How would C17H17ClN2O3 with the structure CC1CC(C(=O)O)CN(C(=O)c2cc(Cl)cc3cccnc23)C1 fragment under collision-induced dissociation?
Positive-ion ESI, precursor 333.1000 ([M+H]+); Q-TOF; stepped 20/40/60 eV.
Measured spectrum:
m/e	190.0067	333.1015	162.0115	127.0423	208.0173	126.0349	315.0900
Intensity	100	63	47	12	6	4	2
annotation	C10H5ClNO+	C17H18ClN2O3+	C9H5ClN+	C9H5N+	-	C9H4N+	C17H16ClN2O2+
CCS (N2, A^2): 172.4
